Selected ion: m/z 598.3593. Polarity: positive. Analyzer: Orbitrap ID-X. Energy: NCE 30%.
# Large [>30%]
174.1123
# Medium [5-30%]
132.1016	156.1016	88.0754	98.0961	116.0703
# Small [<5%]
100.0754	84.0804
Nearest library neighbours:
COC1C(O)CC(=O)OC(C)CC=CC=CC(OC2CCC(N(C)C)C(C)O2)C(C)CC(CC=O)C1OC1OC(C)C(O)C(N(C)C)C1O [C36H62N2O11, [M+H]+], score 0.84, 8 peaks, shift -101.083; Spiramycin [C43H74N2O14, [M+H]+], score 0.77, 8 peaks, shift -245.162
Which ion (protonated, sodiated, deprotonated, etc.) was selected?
[M+H]+
What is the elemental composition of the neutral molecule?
C31H51NO10
What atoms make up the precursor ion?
C31H52NO10+
Fragment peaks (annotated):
174.1123 C8H16NO3+; 156.1016 C8H14NO2+; 132.1016 C6H14NO2+; 98.0961 C6H12N+; 88.0754 C4H10NO+
Structural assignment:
CCC1OC(=O)CC(O)C(C)C(OC2OC(C)C(O)C(N(C)C)C2O)C(CC=O)CC(C)C(=O)C=CC(C)=CC1CO
Putative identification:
Mycaminosyltylonolide
